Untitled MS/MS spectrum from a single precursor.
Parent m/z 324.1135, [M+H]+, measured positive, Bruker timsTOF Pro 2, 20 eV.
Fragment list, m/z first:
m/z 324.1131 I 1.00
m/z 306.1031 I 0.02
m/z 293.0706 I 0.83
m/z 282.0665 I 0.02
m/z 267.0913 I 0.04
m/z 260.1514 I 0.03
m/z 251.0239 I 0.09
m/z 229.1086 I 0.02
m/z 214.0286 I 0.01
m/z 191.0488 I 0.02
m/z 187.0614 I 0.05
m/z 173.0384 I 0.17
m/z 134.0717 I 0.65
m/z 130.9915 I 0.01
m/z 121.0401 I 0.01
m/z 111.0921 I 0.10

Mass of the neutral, [M+H]+ basis: 324.1135 - 1.0073 = 323.1062 Da
Formula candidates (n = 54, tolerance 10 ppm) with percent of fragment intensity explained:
C13H17N5O3S +3.1 ppm, 98%
C11H19F2N5S2 +3.8 ppm, 86%
C11H19FN3O5P +4.9 ppm, 89%
C16H13F4N3 +5.1 ppm, 84%
On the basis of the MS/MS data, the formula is C13H17N5O3S (+3.1 ppm; 8 rings and double bonds).
Fragment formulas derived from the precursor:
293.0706 C12H13N4O3S+, loss of methylamine (CH5N)
267.0913 C11H15N4O2S+, loss of C2H3NO
251.0239 C9H7N4O3S+, loss of C4H11N
173.0384 C6H9N2O2S+, loss of C7H9N3O
134.0717 C7H8N3+, loss of C6H10N2O3S
111.0921 C6H11N2+, loss of C7H7N3O3S
Rough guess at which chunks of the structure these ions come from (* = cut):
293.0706 *C(=O)c1cccnc1NS(=O)(=O)c1cn(C(C)C)cn1
267.0913 *c1cccnc1NS(=O)(=O)c1cn(C(C)C)cn1
251.0239 *C(=O)c1cccnc1NS(=O)(=O)c1cn(*)cn1
173.0384 *S(=O)(=O)c1cn(C(C)C)cn1
Hit: N-methyl-2-[1-(propan-2-yl)-1H-imidazole-4-sulfonamido]pyridine-3-carboxamide, C13H17N5O3S, CNC(=O)c1cccnc1NS(=O)(=O)c1cn(C(C)C)cn1
